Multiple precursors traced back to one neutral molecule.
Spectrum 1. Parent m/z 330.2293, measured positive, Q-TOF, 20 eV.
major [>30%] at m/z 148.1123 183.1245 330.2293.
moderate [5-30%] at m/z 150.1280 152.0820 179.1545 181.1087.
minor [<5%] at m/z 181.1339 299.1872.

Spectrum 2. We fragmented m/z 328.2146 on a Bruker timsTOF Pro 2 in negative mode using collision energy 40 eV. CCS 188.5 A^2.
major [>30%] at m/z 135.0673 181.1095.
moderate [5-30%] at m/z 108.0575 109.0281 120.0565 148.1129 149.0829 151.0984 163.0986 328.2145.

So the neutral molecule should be 329.2220 from 330.2293 as [M+H]+; 329.2219 from 328.2146 as [M-H]-.
FORMULA	C18H27N5O
FRAGMENTS	from the [M+H]+ precursor, 183.1245 C8H15N4O+; 181.1087 C8H13N4O+; 152.0820 C7H10N3O+; 150.1280 C10H16N+; 148.1123 C10H14N+
SMILES	Cc1nc(C(C)C)ccc1CN(C)CC1OCCC1c1ncn[nH]1
